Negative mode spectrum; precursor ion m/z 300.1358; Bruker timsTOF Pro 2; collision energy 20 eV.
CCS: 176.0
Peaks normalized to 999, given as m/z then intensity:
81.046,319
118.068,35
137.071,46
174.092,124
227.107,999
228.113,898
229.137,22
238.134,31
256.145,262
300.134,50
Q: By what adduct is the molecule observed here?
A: [M-H]-
Q: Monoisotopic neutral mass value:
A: 301.1426
Q: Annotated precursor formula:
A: C16H18N3O3-
Q: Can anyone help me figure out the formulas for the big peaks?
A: 256.145 C15H18N3O-; 228.113 C13H14N3O-; 81.046 C4H5N2-
Q: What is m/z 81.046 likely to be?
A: C4H5N2-
Q: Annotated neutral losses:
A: CO2 (carbon dioxide) to 256.145
Q: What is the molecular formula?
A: C16H19N3O3
Q: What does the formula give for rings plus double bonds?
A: 9
Q: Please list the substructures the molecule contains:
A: carboxylic acid; amide; benzene ring; pyrazole
Q: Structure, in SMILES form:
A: CCN(Cc1ccc(C)cc1)C(=O)c1c(C(=O)O)cnn1C
